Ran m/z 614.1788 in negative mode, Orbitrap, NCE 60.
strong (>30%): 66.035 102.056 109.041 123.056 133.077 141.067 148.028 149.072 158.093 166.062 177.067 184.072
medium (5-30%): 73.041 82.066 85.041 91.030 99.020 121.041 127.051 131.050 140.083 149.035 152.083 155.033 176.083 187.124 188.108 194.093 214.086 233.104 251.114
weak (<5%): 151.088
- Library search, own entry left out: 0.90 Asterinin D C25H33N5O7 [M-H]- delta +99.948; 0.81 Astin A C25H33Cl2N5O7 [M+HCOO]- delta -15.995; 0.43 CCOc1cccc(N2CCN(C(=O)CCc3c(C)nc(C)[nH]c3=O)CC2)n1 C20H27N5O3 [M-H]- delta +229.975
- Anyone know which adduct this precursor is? [M+HCOO]-
- Formula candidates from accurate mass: C24H32F5N3O3S2 (+0.1 ppm), C25H33Cl2N5O6 (-0.3 ppm), C20H31F3N7O5PS (+1.6 ppm), C25H36N3O6PS2 (+4.0 ppm); 282 CHNOPSFCl formulas within 5 ppm
- Give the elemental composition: C25H33Cl2N5O6
- Molecular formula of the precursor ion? C26H34Cl2N5O8-
- Assign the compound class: Organic acids and derivatives > Peptidomimetics > Hybrid peptides
- Pathway/superclass/class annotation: Amino acids and Peptides / Oligopeptides / Cyclic peptides
- Identify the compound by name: actinc
- SMILES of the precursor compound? CCC1NC(=O)C2C(Cl)C(Cl)CN2C(=O)C(CC)NC(=O)CC(c2ccccc2)NC(=O)C(CO)NC1=O
- Usual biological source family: Asteraceae
